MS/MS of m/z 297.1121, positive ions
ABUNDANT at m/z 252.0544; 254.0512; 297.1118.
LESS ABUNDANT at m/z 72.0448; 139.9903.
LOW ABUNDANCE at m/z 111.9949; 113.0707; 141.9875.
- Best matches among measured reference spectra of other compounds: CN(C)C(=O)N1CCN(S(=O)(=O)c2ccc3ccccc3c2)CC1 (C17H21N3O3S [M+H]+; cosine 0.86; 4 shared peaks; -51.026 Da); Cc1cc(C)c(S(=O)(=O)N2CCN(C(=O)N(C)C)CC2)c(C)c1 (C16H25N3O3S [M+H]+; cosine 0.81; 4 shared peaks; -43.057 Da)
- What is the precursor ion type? [M+H]+
- What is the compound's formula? C13H17ClN4O2
- Elemental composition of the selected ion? C13H18ClN4O2+
- Product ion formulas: 252.0544 C11H11ClN3O2+, 139.9903 C6H3ClNO+, 72.0448 C3H6NO+
- Unsaturation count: 7
- Functional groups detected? amide, urea, pyridine, piperazine, aryl chloride
- SMILES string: CN(C)C(=O)N1CCN(C(=O)c2cc(Cl)ccn2)CC1
- MS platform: Bruker timsTOF Pro 2
- Energy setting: 20 eV
- Collision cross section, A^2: 162.3
